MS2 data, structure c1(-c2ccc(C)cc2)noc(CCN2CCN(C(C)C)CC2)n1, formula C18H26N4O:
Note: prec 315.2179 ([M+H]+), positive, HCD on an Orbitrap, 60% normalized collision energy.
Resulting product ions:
moz=56.0492, ab=16; moz=70.0646, ab=79; moz=84.0803, ab=20
moz=98.0834, ab=19; moz=98.0959, ab=67; moz=141.1380, ab=100
